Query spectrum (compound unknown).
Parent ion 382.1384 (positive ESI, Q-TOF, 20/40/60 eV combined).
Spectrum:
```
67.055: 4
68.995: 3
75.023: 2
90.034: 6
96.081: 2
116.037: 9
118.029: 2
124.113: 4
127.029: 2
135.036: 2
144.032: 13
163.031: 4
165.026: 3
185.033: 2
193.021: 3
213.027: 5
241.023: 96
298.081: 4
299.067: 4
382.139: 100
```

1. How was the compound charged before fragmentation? [M+H]+
2. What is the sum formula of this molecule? C18H18F3N3O3
3. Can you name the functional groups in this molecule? amide, benzene ring, trifluoromethyl
4. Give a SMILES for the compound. O=C(c1ccc(-c2noc(C(F)(F)F)n2)cc1)N1CCCOC2CCCC21
